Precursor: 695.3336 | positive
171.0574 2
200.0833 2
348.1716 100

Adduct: [2M+H]+
Formula: C21H21N3O2
Fragments: 348.1716 C21H22N3O2+
Smiles: O=C(NCC1CCOC1c1ccccc1)c1c[nH]nc1-c1ccccc1
Instrument: Bruker timsTOF Pro 2
Collision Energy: 20 eV
Ccs: 260.0
